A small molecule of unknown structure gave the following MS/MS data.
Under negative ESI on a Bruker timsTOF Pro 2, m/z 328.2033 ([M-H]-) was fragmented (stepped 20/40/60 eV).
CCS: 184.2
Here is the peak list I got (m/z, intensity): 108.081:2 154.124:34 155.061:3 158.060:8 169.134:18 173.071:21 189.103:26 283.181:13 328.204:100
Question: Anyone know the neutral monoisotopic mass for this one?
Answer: 329.2103
Question: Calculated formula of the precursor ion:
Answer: C19H26N3O2-
Question: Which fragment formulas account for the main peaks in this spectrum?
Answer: 189.103 C11H13N2O-; 173.071 C10H9N2O-; 154.124 C9H16NO-
Question: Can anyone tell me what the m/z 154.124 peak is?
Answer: C9H16NO-
Question: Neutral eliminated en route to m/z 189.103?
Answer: C8H13NO
Question: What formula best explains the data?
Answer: C19H27N3O2
Question: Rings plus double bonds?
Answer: 8
Question: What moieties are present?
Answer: amide; tertiary amine; benzene ring
Question: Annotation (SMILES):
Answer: NC(=O)C1Cc2ccccc2CN1CC(=O)NCC1CCCCC1
